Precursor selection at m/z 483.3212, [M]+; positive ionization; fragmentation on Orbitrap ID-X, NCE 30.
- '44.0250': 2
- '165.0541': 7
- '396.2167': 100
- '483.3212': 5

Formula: C29H43N2O4+
Class: Benzenoids > Benzene and substituted derivatives > Anilides
Smiles: CCCCCCCCOc1ccccc1C(=O)Nc1ccc(C(=O)OCC[N+](C)(CC)CC)cc1
Name: Otilonium
